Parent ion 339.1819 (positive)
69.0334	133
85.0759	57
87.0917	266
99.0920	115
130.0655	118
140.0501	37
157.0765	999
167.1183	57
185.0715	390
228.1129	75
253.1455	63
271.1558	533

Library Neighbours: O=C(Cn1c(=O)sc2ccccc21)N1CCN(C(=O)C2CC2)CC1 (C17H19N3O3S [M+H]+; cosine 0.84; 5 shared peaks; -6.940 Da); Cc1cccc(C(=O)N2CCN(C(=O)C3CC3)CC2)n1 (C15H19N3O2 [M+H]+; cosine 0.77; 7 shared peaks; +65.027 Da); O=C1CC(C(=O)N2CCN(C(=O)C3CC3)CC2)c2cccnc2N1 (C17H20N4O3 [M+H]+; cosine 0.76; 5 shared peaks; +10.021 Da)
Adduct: [M+H]+
Candidate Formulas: C19H22N4O2 (+1.0 ppm), C11H26N6O4S (+3.0 ppm), C11H27ClN8S (-6.4 ppm), C14H20F2N8 (-9.7 ppm); 39 CHNOPSFCl formulas within 10 ppm
Formula: C19H22N4O2
Groups: amide, benzene ring, piperazine, pyrazole
Name: 1-(4-cyclopropanecarbonylpiperazin-1-yl)-2-(3-phenyl-1H-pyrazol-1-yl)ethan-1-one
Smiles: O=C(Cn1ccc(-c2ccccc2)n1)N1CCN(C(=O)C2CC2)CC1
Instrument: Bruker timsTOF Pro 2
Collision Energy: 40 eV
Ccs: 171.9
